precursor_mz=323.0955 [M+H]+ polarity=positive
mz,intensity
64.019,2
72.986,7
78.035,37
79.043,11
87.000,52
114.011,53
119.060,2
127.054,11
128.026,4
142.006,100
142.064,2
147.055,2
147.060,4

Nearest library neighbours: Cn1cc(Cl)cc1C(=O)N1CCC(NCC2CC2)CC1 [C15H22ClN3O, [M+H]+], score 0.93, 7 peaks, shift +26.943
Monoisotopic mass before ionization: 322.0884
Formula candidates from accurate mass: C16H16ClFN2O2 (-0.7 ppm), C10H11FN10S (+2.9 ppm), C17H11FN4O2 (+5.0 ppm), C10H21Cl2FN2O4 (+6.2 ppm), C15H21Cl2FO2 (-6.3 ppm); 74 CHNOPSFCl formulas within 10 ppm
Molecular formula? C16H16ClFN2O2
Compound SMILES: Cn1cc(Cl)cc1C(=O)N1CC(O)CC1c1ccc(F)cc1
Instrument: Bruker timsTOF Pro 2
Energy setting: 60 eV
CCS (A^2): 172.2
